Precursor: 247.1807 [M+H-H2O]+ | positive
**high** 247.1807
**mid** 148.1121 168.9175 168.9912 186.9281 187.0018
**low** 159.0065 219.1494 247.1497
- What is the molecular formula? C15H24N2O2
- What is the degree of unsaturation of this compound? 5
- Superclass/class: Matrine alkaloids
- Biosynthetic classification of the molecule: Alkaloids; Lysine alkaloids; Quinolizidine alkaloids
- Functional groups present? lactam; piperidine
- Annotation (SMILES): O=C1CCCC2C3CCC[N+]4([O-])CCCC(CN12)C34
- What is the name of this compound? Oxymatrine
- Taxa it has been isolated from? Sophora flavescens, Sophora tonkinensis, Sophora alopecuroides, among others
- Which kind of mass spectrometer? Orbitrap ID-X
- Collision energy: 20% (normalized)
